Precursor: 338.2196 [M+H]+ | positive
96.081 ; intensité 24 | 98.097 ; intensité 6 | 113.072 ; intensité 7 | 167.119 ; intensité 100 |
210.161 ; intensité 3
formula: C16H27N5O3
precursor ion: C16H28N5O3+
rdbe: 6
smiles: C1CC(N2CCN(CC)C2=O)CCN1Cc1nc(CCOC)no1
instrument: Bruker timsTOF Pro 2
collision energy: 40 eV
ccs: 181.3
